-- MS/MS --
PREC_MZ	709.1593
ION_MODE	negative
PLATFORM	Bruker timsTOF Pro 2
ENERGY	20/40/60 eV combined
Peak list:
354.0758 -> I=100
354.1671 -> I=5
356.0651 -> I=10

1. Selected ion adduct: [2M-H]-
2. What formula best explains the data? C17H14ClN5O2
